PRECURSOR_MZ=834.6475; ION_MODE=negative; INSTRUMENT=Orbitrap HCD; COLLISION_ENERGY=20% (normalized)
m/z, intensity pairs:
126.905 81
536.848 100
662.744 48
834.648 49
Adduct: [M-H]-
Formula: C20H8I4O5
Fragments: 662.744 C19H6I3O3-; 536.848 C19H7I2O3-; 126.905 I-
Diagnostic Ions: 126.905 = iodide
Class: 1-benzopyrans
Name: Erythrosin B
Smiles: O=C1OC2(c3ccccc31)c1cc(I)c(O)c(I)c1Oc1c2cc(I)c(O)c1I
